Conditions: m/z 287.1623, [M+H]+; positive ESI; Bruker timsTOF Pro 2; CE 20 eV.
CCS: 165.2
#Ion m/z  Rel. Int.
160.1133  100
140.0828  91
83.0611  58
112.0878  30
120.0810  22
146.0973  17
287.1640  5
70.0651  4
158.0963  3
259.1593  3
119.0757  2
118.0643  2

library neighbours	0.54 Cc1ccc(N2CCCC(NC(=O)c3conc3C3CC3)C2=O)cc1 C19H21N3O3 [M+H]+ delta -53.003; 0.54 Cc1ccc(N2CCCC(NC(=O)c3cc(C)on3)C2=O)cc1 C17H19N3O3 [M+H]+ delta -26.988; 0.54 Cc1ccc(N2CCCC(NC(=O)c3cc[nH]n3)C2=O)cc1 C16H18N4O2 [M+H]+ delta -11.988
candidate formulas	C14H18N6O (+2.8 ppm), C9H18F4N6 (+7.4 ppm), C16H27ClS (+9.9 ppm); 20 CHNOPSFCl formulas within 10 ppm
formula	C14H18N6O
groups	amide; aniline nitrogen; benzene ring
smiles	c1nnnn1CC(=O)NCC(C)N1CCc2ccccc21
